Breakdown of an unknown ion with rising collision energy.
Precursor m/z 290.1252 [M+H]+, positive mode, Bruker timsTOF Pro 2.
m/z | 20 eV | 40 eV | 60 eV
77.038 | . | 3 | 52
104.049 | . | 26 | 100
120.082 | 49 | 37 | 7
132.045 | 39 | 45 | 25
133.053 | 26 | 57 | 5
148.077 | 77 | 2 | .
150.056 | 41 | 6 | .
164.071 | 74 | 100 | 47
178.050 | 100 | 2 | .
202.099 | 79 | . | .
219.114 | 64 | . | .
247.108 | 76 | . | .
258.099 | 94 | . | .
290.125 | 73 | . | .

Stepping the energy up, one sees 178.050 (C9H8NO3+) lose its lead to 104.049 (C7H6N+).
1. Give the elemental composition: C13H15N5O3
2. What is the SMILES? CCc1nnnn1CC(=O)Nc1ccc(C(=O)OC)cc1
3. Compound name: methyl 4-[2-(5-ethyl-1H-1,2,3,4-tetrazol-1-yl)acetamido]benzoate
